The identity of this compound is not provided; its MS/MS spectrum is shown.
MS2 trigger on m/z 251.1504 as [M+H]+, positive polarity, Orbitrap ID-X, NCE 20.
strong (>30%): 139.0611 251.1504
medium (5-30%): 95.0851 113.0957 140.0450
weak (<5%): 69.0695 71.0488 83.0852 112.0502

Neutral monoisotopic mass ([M+H]+): 251.1504 - 1.0073 = 250.1431 Da
4 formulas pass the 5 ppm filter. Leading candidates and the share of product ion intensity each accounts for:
C12H18N4O2 +0.6 ppm, 100%
C12H26OS2 +2.5 ppm, 78%
C9H19FN4O3 -4.0 ppm, 18%
C7H19ClN8 +4.0 ppm, 71%
C12H18N4O2 is favoured by the fragmentation data (+0.6 ppm; RDBE 6).
Candidate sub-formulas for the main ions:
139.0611 C5H7N4O+, loss of C7H12O
113.0957 C7H13O+, loss of C5H6N4O
95.0851 C7H11+, loss of C5H8N4O2
69.0695 C5H9+, loss of C7H10N4O2
Rough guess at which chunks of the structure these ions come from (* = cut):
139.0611 *NC(=O)c1nccnc1N
113.0957 *C1(CC)CCOCC1
In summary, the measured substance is CCC1(NC(=O)c2nccnc2N)CCOCC1, of composition C12H18N4O2.
